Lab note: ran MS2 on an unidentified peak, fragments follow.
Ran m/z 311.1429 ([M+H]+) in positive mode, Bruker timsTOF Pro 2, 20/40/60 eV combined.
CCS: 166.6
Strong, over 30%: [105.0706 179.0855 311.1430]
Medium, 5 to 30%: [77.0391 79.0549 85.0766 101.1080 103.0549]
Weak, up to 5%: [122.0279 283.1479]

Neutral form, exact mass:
310.1351
Formula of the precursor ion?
C15H23N2O3S+
List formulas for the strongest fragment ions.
105.0706 C8H9+; 103.0549 C8H7+; 101.1080 C5H13N2+; 79.0549 C6H7+; 77.0391 C6H5+
How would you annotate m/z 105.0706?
C8H9+
Interpret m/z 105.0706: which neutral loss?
C7H14N2O3S
Hallmark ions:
77.0391 = phenyl
Neutral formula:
C15H22N2O3S
Structure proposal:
O=S(C)(=O)N1CCN(C(=O)Cc2cccc(C)c2)CC1C
